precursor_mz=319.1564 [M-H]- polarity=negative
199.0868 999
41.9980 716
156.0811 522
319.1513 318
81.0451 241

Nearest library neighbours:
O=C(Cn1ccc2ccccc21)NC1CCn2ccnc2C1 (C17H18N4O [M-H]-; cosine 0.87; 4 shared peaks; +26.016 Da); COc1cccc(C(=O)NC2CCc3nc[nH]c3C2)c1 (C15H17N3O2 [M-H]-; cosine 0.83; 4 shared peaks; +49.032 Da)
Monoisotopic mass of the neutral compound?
320.1637
Which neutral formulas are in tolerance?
C19H20N4O (-0.1 ppm), C11H21F5N4O (+0.4 ppm), C9H18F2N10O (+1.1 ppm), C16H29FOS2 (-2.2 ppm), C14H20F4N4 (+4.0 ppm); 15 CHNOPSFCl formulas within 5 ppm
Determine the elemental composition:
C19H20N4O
Major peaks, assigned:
199.0868 C12H11N2O-, 156.0811 C11H10N-, 41.9980 CNO-
What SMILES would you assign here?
C1c2ccnn2CCC1NC(=O)NCc1cccc2ccccc12
Instrument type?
Orbitrap ID-X
Energy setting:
stepped or merged NCE 20/30/60
